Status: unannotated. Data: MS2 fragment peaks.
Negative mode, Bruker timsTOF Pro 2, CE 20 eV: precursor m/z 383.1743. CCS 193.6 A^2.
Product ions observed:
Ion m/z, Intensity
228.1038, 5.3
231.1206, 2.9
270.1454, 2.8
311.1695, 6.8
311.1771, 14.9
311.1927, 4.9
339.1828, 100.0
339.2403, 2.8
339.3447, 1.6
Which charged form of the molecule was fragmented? [M-H]-. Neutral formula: C20H24N4O4. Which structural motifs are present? carboxylic acid; amide; benzene ring; piperidine. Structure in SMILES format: O=C(O)c1cn(C2CCCN(C(=O)c3ccc(C4CCOCC4)cc3)C2)nn1. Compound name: 1-{1-[4-(oxan-4-yl)benzoyl]piperidin-3-yl}-1H-1,2,3-triazole-4-carboxylic acid.
